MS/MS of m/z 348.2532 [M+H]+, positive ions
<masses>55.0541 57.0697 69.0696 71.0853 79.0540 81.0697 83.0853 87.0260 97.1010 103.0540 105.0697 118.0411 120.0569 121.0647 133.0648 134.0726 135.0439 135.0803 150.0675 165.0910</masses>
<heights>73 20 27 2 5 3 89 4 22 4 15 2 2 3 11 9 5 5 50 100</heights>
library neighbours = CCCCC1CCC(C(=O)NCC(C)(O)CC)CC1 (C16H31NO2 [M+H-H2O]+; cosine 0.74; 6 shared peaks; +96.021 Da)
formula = C21H33NO3
fragments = 165.0910 C10H13O2+; 150.0675 C9H10O2+; 83.0853 C6H11+; 69.0696 C5H9+; 55.0541 C4H7+
diagnostic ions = 57.0697 = butyl cation
smiles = c1cc(OC)c(OC)cc1CCNC(=O)C1CCC(CCCC)CC1
instrument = Orbitrap ID-X
collision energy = NCE 60
